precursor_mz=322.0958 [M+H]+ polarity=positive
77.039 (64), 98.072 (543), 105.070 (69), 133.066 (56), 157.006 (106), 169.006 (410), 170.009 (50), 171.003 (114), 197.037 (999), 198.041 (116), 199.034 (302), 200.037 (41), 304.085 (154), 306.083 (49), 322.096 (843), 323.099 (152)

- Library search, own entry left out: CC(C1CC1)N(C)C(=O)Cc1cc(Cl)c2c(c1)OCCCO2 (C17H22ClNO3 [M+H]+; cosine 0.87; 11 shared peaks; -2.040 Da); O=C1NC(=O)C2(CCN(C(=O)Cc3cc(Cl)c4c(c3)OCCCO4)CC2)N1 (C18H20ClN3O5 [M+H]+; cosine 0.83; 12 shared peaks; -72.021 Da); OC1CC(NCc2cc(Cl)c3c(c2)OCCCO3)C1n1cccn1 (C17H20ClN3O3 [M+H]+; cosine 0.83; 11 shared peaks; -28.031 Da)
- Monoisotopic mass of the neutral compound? 321.0880
- Candidate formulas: C10H13F2N5O5 (+0.2 ppm), C15H16ClN3O3 (+1.6 ppm), C11H9F2N9O (-4.0 ppm), C10H22ClFNO5P (-7.1 ppm); 68 CHNOPSFCl formulas within 10 ppm
- Identify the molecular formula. C15H16ClN3O3
- Precursor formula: C15H17ClN3O3+
- Which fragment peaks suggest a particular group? 77.039 = phenyl
- Structure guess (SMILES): Cn1ccc(NC(=O)Cc2cc(Cl)c3c(c2)OCCCO3)n1
- MS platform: Bruker timsTOF Pro 2
- Energy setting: 20/40/60 eV combined
- CCS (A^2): 178.4
